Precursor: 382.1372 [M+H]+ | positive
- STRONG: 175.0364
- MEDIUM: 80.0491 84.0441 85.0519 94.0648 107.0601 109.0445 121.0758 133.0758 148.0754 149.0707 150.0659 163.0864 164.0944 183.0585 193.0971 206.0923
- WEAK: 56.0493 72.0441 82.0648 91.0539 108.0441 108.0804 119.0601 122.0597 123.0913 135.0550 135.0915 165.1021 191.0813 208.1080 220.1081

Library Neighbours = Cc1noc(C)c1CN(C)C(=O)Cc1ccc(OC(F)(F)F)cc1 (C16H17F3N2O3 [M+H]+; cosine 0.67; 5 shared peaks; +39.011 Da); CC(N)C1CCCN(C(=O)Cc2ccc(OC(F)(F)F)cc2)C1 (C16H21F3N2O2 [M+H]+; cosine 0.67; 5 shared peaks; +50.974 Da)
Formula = C18H18F3N3O3
Precursor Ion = C18H19F3N3O3+
Groups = amide; benzene ring; pyridine; morpholine; trifluoromethyl
Smiles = O=C(NCc1ccc(OC(F)(F)F)cc1)c1cncc(N2CCOCC2)c1
Instrument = Orbitrap ID-X
Collision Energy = NCE 60%
